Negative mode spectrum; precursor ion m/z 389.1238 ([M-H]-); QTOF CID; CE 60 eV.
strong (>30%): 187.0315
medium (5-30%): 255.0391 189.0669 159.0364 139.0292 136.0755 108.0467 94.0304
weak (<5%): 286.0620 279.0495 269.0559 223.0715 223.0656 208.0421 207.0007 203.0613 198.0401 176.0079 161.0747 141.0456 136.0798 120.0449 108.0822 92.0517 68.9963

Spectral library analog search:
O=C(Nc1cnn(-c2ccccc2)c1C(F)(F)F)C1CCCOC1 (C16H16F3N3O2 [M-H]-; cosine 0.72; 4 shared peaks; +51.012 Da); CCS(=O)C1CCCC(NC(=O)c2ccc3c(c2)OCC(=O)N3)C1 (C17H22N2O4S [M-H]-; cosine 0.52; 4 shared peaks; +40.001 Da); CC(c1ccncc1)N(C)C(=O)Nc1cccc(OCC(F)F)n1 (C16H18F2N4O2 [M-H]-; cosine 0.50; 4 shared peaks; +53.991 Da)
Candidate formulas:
C12H17F3N10S (+0.1 ppm), C20H22O8 (-1.0 ppm), C16H18F4N4O3 (-1.1 ppm), C23H25Cl2F (-1.7 ppm), C19H17F3N4O2 (+1.8 ppm); 146 CHNOPSFCl formulas within 10 ppm
Which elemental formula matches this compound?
C19H17F3N4O2
What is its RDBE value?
12
What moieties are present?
amide, benzene ring, pyridine, pyrazole, trifluoromethyl
Best-matching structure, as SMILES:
CC(C)c1cc(C(=O)Nc2cnn(-c3ccccc3)c2C(F)(F)F)cc(O)n1
